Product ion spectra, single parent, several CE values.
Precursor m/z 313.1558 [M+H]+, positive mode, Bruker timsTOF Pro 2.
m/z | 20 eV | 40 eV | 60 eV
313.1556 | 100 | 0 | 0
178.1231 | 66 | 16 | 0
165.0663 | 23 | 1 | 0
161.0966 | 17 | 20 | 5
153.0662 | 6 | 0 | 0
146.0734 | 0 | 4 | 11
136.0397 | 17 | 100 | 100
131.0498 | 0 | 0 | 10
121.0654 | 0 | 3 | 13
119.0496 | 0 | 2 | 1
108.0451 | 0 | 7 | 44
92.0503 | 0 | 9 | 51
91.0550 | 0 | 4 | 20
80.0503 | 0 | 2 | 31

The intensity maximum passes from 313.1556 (C18H21N2O3+) at low energy to 136.0397 (C7H6NO2+) at high energy.
{"fragments": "178.1231 C11H16NO+; 165.0663 C8H9N2O2+; 161.0966 C11H13O+; 146.0734 C10H10O+; 136.0397 C7H6NO2+; 131.0498 C9H7O+; 121.0654 C8H9O+; 108.0451 C6H6NO+", "formula": "C18H20N2O3", "smiles": "COc1ccccc1C1CCN(C(=O)c2cncc(C)c2O)C1"}
